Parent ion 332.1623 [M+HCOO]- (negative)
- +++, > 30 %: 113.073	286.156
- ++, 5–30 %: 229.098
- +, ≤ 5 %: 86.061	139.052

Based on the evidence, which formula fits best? C16H21N3O2
Translate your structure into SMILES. C=CCNC(=O)CNC(=O)NCc1ccc2c(c1)CCC2
MS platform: Bruker timsTOF Pro 2
Energy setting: stepped 20/40/60 eV
CCS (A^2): 183.7
